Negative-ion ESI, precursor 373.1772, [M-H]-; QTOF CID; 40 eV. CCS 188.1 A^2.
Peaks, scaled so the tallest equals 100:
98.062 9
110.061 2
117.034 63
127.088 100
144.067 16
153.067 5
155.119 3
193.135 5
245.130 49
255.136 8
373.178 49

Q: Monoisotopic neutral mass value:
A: 374.1842
Q: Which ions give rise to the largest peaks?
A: 245.130 C14H17N2O2-; 144.067 C6H10NO3-; 127.088 C6H11N2O-; 117.034 C8H5O-; 98.062 C5H8NO-
Q: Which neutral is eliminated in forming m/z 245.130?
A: C6H8O3
Q: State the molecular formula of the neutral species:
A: C20H26N2O5
Q: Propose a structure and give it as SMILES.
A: C1CC(C(=O)N2CCC(O)(C(=O)O)CC2)CN(C(=O)Cc2ccccc2)C1
Q: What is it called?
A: 4-hydroxy-1-[1-(2-phenylacetyl)piperidine-3-carbonyl]piperidine-4-carboxylic acid
